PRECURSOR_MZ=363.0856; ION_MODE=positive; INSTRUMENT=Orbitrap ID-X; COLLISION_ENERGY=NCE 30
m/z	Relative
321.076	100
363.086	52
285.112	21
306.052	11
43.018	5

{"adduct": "[M+H-2H2O]+", "formula": "C21H18O8", "class": "Naphthacenes", "smiles": "COc1cccc2c1C(=O)c1c(O)c3c(c(O)c1C2=O)CC(O)(C(C)=O)CC3O", "name": "Daunomycinone", "main_genus": "Streptomyces"}
